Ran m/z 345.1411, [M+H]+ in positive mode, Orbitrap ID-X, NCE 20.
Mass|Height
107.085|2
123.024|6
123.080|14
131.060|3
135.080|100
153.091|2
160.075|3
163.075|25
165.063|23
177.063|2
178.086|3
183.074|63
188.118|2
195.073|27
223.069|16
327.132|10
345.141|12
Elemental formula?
C16H19F3N2O3
Tentative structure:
CCC1=NN(C(=O)COc2cc(C)cc(C)c2)C(O)(C(F)(F)F)C1
